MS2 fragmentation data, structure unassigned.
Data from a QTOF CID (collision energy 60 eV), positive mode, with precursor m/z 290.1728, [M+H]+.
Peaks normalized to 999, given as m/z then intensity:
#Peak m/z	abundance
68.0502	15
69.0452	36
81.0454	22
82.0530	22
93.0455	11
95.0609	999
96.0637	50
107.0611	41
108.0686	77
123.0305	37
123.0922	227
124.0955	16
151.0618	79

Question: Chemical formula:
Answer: C13H19N7O
Question: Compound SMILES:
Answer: CCn1ccnc1C(C)NC(=O)c1nc2n(n1)CCCN2
Question: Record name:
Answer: N-[1-(1-ethyl-1H-imidazol-2-yl)ethyl]-4H,5H,6H,7H-[1,2,4]triazolo[1,5-a]pyrimidine-2-carboxamide
